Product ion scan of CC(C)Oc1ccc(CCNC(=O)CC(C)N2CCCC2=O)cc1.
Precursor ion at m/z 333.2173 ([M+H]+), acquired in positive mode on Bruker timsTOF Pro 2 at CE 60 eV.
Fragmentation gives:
69.034 (5) 77.039 (2) 84.082 (11) 86.061 (12) 91.055 (2) 93.071 (3) 103.055 (3) 112.076 (100) 121.066 (10)
